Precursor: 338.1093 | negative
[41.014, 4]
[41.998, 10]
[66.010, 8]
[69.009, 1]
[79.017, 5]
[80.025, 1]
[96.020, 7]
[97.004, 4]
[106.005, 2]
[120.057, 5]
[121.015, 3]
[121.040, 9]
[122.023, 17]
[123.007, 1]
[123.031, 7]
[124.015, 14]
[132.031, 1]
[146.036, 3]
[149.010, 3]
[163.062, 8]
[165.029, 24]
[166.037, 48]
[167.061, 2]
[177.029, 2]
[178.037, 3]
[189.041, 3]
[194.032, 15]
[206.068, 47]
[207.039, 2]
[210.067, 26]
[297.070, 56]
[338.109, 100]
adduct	[M-H]-
candidate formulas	C14H18FN5O2S (+0.2 ppm), C11H19F2N5O3S (-3.2 ppm), C13H17N5O6 (-3.9 ppm); 31 CHNOPSFCl formulas within 5 ppm
formula	C13H17N5O6
diagnostic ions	41.998 = cyanate
rdbe	8
class	Nucleosides, nucleotides, and analogues > Purine nucleosides
smiles	C=CCn1c(=O)n(C2OC(CO)C(O)C2O)c2[nH]c(N)nc(=O)c21
instrument	Orbitrap ID-X, MSn scans merged into one pseudo-MS2
collision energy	merged NCE 20/30/40/60
